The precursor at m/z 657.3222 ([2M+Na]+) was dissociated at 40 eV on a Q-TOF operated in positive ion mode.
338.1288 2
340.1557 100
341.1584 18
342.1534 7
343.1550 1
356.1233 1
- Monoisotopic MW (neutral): 317.1661
- Molecular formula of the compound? C15H27NO4S
- Can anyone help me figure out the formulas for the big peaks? 340.1557 C15H27NNaO4S+
- Calculate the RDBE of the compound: 3
